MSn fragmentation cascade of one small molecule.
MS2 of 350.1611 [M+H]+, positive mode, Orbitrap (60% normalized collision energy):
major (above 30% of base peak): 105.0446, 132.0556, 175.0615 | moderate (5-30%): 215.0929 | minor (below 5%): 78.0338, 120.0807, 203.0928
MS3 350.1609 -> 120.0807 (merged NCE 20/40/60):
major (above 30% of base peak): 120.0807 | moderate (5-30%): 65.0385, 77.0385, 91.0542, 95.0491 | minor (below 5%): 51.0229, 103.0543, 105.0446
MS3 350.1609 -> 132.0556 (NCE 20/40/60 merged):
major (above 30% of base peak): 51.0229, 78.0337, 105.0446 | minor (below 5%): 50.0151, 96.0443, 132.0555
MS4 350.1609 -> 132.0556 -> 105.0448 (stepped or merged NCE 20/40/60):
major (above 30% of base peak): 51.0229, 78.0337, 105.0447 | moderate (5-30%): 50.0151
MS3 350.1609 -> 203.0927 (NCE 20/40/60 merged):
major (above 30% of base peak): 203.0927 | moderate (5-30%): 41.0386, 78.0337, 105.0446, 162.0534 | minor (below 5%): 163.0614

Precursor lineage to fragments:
C19H20N5O2+ -(C11H10N4O2)-> C8H10N+
C19H20N5O2+ -(C12H14N2O2)-> C7H6N3+ -(CHN)-> C6H5N2+
C19H20N5O2+ -(C9H9NO)-> C10H11N4O+
What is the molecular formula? C19H19N5O2. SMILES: Cc1ccccc1NC(=O)Cn1nc(-c2cccnc2)n(C2CC2)c1=O.
